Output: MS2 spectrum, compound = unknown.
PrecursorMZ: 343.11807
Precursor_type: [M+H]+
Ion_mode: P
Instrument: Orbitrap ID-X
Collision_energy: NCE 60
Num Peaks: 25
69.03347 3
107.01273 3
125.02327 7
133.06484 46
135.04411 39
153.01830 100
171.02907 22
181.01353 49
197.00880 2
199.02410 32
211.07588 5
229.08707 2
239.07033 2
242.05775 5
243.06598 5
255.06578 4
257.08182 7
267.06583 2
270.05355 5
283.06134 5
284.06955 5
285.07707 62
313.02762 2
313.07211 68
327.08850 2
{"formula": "C19H18O6", "groups": "methoxy, benzene ring", "smiles": "COc1ccc(-c2cc(=O)c3c(OC)cc(OC)c(OC)c3o2)cc1", "name": "6-Demethoxytangeretin", "reported_from": "Citrus reticulata, Citrus deliciosa and 4 more"}
